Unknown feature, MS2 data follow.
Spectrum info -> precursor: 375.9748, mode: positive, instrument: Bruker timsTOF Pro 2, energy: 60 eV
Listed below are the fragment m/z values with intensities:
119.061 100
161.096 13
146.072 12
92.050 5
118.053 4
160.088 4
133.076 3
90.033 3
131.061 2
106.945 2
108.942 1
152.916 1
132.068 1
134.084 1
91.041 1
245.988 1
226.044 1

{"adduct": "[M+H]+", "neutral_mass": "374.9670", "precursor_ion": "C13H12Cl2N3O2S2+", "fragments": "161.096 C9H11N3+, 160.088 C9H10N3+, 146.072 C8H8N3+, 119.061 C7H7N2+, 118.053 C7H6N2+", "formula": "C13H11Cl2N3O2S2", "rdbe": "9", "groups": "aniline nitrogen; nitrile; sulfonamide; benzene ring; thiophene; aryl chloride", "smiles": "CN(C)c1ccc(C#N)c(NS(=O)(=O)c2cc(Cl)sc2Cl)c1"}
